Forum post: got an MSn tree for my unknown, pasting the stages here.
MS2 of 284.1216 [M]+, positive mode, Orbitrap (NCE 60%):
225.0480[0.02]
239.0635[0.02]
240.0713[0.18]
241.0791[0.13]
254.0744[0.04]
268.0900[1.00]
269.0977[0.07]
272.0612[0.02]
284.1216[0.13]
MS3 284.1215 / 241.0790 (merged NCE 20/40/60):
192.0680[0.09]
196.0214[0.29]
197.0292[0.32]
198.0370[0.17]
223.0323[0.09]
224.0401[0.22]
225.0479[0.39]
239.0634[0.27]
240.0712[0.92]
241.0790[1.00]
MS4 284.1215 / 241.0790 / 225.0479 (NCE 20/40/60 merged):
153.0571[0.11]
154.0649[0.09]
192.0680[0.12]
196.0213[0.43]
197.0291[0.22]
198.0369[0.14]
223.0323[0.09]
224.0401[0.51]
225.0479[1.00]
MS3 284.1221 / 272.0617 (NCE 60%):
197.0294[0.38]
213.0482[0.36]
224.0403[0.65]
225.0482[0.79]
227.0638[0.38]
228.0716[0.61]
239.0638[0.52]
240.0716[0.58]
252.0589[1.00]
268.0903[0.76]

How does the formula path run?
C16H18N3S+, minus C2H5N gives C14H13N2S+, minus CH4 gives C13H9N2S+
{"formula": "C16H18N3S+", "smiles": "c1(N(C)C)ccc2nc3ccc(=[N+](C)C)cc-3sc2c1"}
